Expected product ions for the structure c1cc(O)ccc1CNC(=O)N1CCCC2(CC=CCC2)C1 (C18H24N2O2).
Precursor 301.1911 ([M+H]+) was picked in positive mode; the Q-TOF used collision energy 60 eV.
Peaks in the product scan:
**major [> 30 %]** 107.0495 / 77.0391
**moderate [5–30 %]** 79.0548 / 91.0548 / 93.0704 / 122.0966
**minor [≤ 5 %]** 81.0703
CCS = 173.7
